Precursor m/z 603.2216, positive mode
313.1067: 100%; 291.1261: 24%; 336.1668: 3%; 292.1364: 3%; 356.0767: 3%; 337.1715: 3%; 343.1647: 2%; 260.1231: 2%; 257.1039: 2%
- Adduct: [2M+Na]+
- Best-fit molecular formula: C17H14N4O
- Assign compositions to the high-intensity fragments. 313.1067 C17H14N4NaO+
- Instrument: Bruker timsTOF Pro 2
- Which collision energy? 20/40/60 eV combined
- CCS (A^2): 283.7
